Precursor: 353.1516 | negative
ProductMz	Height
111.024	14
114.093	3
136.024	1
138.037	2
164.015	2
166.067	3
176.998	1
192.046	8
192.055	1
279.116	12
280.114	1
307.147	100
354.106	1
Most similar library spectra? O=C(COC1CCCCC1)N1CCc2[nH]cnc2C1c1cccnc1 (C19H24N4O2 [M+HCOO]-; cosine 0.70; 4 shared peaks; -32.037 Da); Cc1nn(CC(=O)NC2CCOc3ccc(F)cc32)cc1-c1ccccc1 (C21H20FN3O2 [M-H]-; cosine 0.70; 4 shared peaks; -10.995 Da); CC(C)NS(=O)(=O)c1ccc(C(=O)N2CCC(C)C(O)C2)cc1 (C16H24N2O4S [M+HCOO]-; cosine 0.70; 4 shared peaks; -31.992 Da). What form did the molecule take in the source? [M+HCOO]-. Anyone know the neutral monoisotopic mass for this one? 308.1536. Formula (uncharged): C16H21FN2O3. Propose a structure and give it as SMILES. CC1CN(C(=O)NC2CCOc3ccc(F)cc32)C(C)CO1. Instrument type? Bruker timsTOF Pro 2. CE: 20/40/60 eV combined. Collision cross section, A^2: 182.7.
